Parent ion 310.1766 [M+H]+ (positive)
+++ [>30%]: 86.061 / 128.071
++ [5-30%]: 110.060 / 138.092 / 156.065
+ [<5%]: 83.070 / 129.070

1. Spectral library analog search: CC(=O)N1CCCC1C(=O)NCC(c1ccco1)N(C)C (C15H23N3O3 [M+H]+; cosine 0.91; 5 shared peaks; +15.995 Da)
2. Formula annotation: C15H23N3O4
3. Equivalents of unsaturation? 6
4. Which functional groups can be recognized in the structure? amide; morpholine
5. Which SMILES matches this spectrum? CCc1noc(CC)c1CNC(=O)C1COCCN1C(C)=O
6. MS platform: Bruker timsTOF Pro 2
7. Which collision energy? 40 eV
8. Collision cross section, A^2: 242.3
